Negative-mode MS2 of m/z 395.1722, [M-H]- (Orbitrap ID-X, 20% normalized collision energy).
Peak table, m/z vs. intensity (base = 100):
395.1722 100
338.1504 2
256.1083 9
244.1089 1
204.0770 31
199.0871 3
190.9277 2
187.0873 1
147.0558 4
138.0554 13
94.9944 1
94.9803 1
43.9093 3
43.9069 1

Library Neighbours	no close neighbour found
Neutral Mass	396.1798
Candidate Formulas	C11H22F2N10O4 (+0.3 ppm), C21H24N4O4 (-0.7 ppm), C16H24F4N4O3 (+2.6 ppm), C18H30F2O5S (+3.2 ppm); 51 CHNOPSFCl formulas within 5 ppm
Formula	C21H24N4O4
Smiles	c1cc(-c2cc(C(=O)N(C)C3CCN(C(=O)c4cc(C)oc4C)C3)[nH]n2)oc1C
Name	N-[1-(2,5-dimethylfuran-3-carbonyl)pyrrolidin-3-yl]-N-methyl-3-(5-methylfuran-2-yl)-1H-pyrazole-5-carboxamide
